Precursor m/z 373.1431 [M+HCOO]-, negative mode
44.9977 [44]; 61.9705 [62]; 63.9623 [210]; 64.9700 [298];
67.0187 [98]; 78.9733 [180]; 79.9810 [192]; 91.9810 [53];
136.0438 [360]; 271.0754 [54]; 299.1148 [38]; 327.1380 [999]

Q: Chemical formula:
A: C15H24N2O4S
Q: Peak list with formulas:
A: 327.1380 C15H23N2O4S-; 136.0438 C4H10NO2S-; 64.9700 HO2S-
Q: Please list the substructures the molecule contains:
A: amide, sulfonamide, piperidine, furan
Q: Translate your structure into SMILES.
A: C(NS(=O)(=O)CCCC)C1CCN(C(=O)c2ccoc2)CC1
Q: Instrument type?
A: Orbitrap ID-X, MSn scans merged into one pseudo-MS2
Q: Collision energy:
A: NCE 15/20/40/60 merged
